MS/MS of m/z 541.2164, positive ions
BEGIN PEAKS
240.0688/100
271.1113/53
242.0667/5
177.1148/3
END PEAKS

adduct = [2M+H]+
formula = C12H18N2O3S
fragments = 271.1113 C12H19N2O3S+; 240.0688 C11H14NO3S+
smiles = CNS(=O)(=O)c1ccc(NC2CCC2)cc1OC
name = 4-(cyclobutylamino)-2-methoxy-N-methylbenzene-1-sulfonamide
instrument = Bruker timsTOF Pro 2
collision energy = 20 eV
ccs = 284.2
